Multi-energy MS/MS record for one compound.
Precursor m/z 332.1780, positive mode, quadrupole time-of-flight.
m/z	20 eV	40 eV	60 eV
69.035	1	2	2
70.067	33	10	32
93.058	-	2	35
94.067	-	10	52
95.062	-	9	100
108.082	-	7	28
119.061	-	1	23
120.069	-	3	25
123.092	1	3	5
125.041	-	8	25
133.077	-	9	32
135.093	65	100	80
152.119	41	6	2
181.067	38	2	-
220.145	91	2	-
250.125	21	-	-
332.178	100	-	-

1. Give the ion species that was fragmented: [M+H]+
2. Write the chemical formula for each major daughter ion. 250.125 C14H17FNO2+; 181.067 C10H10FO2+; 125.041 C7H6FO+; 70.067 C4H8N+
3. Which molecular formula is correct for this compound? C18H22FN3O2
4. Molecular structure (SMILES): Cn1cc(C2CCCN2C(=O)CCCOc2ccc(F)cc2)cn1
